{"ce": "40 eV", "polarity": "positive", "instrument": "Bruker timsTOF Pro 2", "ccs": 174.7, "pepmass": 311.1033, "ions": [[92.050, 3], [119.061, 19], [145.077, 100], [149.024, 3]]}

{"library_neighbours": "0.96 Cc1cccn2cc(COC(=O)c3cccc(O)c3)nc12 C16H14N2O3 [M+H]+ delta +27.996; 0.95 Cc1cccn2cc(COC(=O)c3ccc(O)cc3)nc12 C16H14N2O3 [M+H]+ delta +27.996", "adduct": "[M+H]+", "candidate_formulas": "C17H14N2O4 (+2.1 ppm), C16H19ClO4 (-3.8 ppm), C14H18ClF3O2 (+4.1 ppm), C10H16F6N2S (+7.0 ppm), C11H19ClN2O6 (+9.2 ppm); 58 CHNOPSFCl formulas within 10 ppm", "formula": "C17H14N2O4", "fragments": "149.024 C8H5O3+, 145.077 C9H9N2+, 119.061 C7H7N2+", "smiles": "Cc1ccc2nc(COC(=O)c3ccc4c(c3)OCO4)cn2c1"}
